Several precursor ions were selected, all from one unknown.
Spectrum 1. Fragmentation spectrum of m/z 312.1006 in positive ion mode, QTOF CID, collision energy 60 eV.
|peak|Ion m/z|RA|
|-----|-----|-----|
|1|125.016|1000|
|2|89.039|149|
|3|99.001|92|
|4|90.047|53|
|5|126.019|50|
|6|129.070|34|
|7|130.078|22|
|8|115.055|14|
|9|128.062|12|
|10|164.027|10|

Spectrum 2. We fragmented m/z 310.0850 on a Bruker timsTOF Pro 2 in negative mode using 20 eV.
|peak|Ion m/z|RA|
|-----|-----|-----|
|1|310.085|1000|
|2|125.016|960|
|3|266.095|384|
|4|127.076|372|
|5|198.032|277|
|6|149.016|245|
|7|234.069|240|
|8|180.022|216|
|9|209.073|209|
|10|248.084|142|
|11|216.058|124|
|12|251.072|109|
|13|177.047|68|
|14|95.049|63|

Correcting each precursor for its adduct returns 311.0933 from 312.1006 as [M+H]+; 311.0923 from 310.0850 as [M-H]-.
1. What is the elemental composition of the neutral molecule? C15H18ClNO4
2. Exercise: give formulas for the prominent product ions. from the [M+H]+ precursor, 125.016 C7H6Cl+; 90.047 C7H6+; 89.039 C7H5+
3. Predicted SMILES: COC1CC(C(=O)N(CC(=O)O)Cc2ccc(Cl)cc2)C1
